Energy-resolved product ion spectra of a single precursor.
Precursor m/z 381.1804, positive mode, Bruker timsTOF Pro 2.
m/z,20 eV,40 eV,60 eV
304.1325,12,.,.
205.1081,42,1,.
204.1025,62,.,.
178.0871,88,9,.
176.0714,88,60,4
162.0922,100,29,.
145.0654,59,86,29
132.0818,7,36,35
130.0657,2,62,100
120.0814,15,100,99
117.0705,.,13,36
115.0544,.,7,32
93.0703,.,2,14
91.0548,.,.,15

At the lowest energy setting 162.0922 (C10H12NO+) is the base peak; at the highest, 130.0657 (C9H8N+) is.
adduct	[M+H]+
fragments	304.1325 C20H18NO2+, 204.1025 C12H14NO2+, 178.0871 C10H12NO2+, 176.0714 C10H10NO2+, 162.0922 C10H12NO+, 145.0654 C10H9O+, 132.0818 C9H10N+, 130.0657 C9H8N+
formula	C22H24N2O4
smiles	CC(=O)NC(CC(=O)N1Cc2ccccc2CC1C(=O)O)c1ccc(C)cc1
